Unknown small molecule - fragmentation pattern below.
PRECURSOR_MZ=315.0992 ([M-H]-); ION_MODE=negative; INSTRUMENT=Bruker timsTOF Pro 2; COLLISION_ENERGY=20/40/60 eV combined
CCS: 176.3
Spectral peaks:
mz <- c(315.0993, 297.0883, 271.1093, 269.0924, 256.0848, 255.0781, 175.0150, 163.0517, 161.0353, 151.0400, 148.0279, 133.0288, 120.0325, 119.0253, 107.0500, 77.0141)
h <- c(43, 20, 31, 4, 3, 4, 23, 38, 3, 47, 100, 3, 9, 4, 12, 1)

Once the [M-H]- adduct is accounted for, M = 315.0992 + 1.0073 = 316.1065 Da.
10 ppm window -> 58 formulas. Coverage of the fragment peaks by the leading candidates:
C9H16N8O3S -0.4 ppm, 100%
C16H16N2O5 +1.8 ppm, 100%
C10H17N6O4P +5.0 ppm, 100%
C14H13FN6O2 -6.1 ppm, 100%
C9H13FN8O4 +6.6 ppm, 100%
Tied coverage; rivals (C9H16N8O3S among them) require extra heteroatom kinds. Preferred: C16H16N2O5, +1.8 ppm, RDBE 10.
Observed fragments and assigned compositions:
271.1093 C15H15N2O3-, loss of carbon dioxide (CO2)
175.0150 C8H3N2O3-, loss of C8H12O2
163.0517 C8H7N2O2-, loss of C8H8O3
151.0400 C8H7O3-, loss of C8H8N2O2
148.0279 C7H4N2O2-, loss of C9H11O3
This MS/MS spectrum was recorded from Cn1c(=O)oc2cc(NC(=O)C3CC=CCC3C(=O)O)ccc21, which has the formula C16H16N2O5.
